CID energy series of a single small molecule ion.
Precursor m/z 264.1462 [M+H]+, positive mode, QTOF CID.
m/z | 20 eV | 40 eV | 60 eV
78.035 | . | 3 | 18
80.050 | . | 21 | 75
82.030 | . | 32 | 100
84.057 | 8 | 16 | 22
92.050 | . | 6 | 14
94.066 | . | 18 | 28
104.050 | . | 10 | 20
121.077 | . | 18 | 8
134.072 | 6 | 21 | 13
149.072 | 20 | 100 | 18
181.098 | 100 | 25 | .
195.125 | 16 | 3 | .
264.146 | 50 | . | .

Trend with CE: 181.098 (C9H13N2O2+) dominant early, 82.030 (C4H4NO+) dominant late.
fragments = 195.125 C9H15N4O+; 181.098 C9H13N2O2+; 149.072 C8H9N2O+; 134.072 C7H8N3+; 121.077 C7H9N2+; 94.066 C6H8N+; 92.050 C6H6N+; 84.057 C3H6N3+
formula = C12H17N5O2
smiles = COC1CC(c2nc(C)n[nH]2)N(Cc2ccno2)C1
name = 5-[(2S,4R)-4-methoxy-1-[(1,2-oxazol-5-yl)methyl]pyrrolidin-2-yl]-3-methyl-1H-1,2,4-triazole
